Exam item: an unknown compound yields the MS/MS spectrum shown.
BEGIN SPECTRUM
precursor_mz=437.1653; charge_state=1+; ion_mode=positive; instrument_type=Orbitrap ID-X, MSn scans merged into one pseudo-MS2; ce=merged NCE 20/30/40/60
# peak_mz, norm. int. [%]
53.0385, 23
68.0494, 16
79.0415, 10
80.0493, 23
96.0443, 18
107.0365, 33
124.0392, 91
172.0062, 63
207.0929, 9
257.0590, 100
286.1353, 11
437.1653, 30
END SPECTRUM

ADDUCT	[M+H]+
FORMULA	C20H25FN4O4S
SMILES	Cn1cc(S(=O)(=O)N2CCOCC2)cc1C(=O)N1CCN(c2ccc(F)cc2)CC1
NAME	4-({5-[4-(4-FLUOROPHENYL)PIPERAZINE-1-CARBONYL]-1-METHYL-1H-PYRROL-3-YL}SULFONYL)MORPHOLINE
